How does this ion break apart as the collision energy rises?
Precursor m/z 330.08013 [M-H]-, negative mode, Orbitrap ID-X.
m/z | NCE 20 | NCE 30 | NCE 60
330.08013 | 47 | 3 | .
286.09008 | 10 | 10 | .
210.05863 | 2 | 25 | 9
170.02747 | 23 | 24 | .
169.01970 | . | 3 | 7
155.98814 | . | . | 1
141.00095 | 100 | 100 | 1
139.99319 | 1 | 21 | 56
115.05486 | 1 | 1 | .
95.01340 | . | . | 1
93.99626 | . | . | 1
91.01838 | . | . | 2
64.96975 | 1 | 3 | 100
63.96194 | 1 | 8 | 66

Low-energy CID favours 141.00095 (C6H5O2S-), whereas high-energy CID favours 64.96975 (HO2S-).
{"formula": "C17H17NO4S", "smiles": "CN(C1CCc2ccccc21)S(=O)(=O)c1ccc(C(=O)O)cc1"}
